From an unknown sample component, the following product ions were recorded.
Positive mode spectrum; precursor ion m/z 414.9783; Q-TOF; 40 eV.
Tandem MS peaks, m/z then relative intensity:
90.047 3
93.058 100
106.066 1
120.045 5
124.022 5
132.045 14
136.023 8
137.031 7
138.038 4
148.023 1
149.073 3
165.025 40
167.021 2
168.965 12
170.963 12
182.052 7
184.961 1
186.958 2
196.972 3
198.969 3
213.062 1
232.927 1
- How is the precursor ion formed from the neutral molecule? [M+H]+
- If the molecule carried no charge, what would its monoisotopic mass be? 413.9707
- Parent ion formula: C15H16BrN2O3S2+
- Major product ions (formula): 182.052 C8H10N2OS+, 168.965 C7H6Br+, 138.038 C7H8NS+, 137.031 C7H7NS+, 136.023 C7H6NS+, 124.022 C6H6NS+, 93.058 C6H7N+, 90.047 C7H6+
- What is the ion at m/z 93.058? C6H7N+
- Assign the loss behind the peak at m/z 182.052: C7H6BrO2S
- Candidate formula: C15H15BrN2O3S2
- Compute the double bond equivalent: 9
- Which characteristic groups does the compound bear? amide, aniline nitrogen, sulfonamide, thioether, benzene ring, aryl bromide
- Proposed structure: c1ccc(SCC(N)=O)c(NS(=O)(=O)c2ccc(C)cc2Br)c1
